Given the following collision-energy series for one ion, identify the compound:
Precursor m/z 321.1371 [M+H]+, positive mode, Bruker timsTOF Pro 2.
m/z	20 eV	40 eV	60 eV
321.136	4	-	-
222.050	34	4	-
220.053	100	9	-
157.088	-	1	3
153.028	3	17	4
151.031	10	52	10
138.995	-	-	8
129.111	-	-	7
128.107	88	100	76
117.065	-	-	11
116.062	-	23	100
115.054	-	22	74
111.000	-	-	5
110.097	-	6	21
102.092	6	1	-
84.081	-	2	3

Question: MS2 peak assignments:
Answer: 220.053 C12H11ClNO+; 128.107 C7H14NO+; 110.097 C7H12N+
Question: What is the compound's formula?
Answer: C17H21ClN2O2
Question: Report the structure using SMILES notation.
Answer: C1(O)CN(C(C)c2nc(C)c(-c3ccc(Cl)cc3)o2)CC1C
